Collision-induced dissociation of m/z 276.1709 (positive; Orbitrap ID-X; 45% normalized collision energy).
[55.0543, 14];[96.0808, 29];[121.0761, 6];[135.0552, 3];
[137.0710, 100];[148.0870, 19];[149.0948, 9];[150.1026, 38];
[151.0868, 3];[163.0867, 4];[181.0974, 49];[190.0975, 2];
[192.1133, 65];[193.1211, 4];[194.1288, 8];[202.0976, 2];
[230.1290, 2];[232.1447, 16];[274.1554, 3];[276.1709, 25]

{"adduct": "[M+H]+", "neutral_mass": "275.1634", "formula": "C15H21N3O2", "smiles": "CN(C(=O)CC1CC1)c1ccc(N2CCOCC2)nc1"}
